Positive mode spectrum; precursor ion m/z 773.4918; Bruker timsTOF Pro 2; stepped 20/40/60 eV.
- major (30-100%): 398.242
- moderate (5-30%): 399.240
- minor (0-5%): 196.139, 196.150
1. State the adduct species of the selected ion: [2M+Na]+
2. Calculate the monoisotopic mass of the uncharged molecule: 375.2522
3. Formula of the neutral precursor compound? C21H33N3O3
4. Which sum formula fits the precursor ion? C42H66N6NaO6+
